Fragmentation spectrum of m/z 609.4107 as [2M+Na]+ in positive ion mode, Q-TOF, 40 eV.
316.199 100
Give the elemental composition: C16H27N3O2. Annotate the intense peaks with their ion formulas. 316.199 C16H27N3NaO2+.
